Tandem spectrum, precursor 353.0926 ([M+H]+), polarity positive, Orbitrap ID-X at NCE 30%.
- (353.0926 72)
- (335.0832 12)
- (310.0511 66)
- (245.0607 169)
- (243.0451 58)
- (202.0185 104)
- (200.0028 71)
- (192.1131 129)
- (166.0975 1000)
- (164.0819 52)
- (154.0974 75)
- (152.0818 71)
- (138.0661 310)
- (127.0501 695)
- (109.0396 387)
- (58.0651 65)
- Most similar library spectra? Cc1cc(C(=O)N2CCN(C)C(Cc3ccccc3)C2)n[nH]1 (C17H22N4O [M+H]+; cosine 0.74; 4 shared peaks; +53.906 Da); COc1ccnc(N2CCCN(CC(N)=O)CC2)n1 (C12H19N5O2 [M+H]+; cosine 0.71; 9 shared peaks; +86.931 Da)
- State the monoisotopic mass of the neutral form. 352.0858
- Formula: C16H18Cl2N4O
- Fragmentation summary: 245.0607 C11H15Cl2N2+, 192.1131 C10H14N3O+, 166.0975 C8H12N3O+, 138.0661 C6H8N3O+, 109.0396 C5H5N2O+
- Which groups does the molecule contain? amide, aniline nitrogen, benzene ring, pyrazole, aryl chloride
- Identify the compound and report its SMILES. Cc1cc(C(=O)N2CCCN(c3ccc(Cl)c(Cl)c3)CC2)n[nH]1
